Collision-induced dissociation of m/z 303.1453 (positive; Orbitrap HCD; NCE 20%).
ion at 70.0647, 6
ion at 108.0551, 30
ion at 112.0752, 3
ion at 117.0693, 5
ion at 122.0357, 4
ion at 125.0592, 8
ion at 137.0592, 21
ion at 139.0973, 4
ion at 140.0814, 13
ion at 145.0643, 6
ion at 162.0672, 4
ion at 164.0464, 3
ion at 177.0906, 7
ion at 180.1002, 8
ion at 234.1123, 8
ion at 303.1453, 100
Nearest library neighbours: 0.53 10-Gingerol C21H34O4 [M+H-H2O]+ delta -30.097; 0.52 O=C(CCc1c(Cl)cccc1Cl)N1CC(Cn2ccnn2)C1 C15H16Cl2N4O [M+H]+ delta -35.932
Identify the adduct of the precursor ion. [M+H]+
Give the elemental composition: C15H18N4O3
Product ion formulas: 234.1123 C13H16NO3+; 180.1002 C8H12N4O+; 139.0973 C6H11N4+; 137.0592 C8H9O2+; 125.0592 C7H9O2+; 112.0752 C6H10NO+; 108.0551 C5H6N3+; 70.0647 C4H8N+
Structure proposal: COc1ccccc1OCC(=O)N1CC(Cn2ccnn2)C1
